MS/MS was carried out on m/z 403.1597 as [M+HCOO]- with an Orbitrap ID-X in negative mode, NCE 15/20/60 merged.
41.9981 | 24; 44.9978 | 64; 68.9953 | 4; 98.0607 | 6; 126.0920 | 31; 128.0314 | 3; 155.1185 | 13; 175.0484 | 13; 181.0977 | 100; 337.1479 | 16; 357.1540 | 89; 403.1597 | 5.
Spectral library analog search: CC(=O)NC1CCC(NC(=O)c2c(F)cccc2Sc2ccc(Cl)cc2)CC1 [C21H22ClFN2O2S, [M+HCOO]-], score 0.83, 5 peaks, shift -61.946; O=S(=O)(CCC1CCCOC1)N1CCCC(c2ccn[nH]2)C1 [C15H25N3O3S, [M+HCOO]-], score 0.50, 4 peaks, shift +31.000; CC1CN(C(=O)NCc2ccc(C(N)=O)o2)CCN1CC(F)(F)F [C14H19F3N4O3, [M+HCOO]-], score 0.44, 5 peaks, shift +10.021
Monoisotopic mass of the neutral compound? 358.1617
Formulas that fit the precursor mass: C16H21F3N4O2 (-0.5 ppm), C11H27N4O7P (-0.7 ppm), C13H31ClN4OS2 (-3.6 ppm), C9H18F4N10O (+3.9 ppm); 35 CHNOPSFCl formulas within 5 ppm
From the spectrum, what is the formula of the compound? C16H21F3N4O2
Fragment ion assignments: 357.1540 C16H20F3N4O2-, 337.1479 C16H19F2N4O2-, 181.0977 C9H13N2O2-, 175.0484 C7H6F3N2-, 155.1185 C8H15N2O-, 126.0920 C7H12NO-, 98.0607 C5H8NO-, 41.9981 CNO-
How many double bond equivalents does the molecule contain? 7
Identify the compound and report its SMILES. CCNC(=O)C1(CNC(=O)NCc2cnccc2C(F)(F)F)CCC1
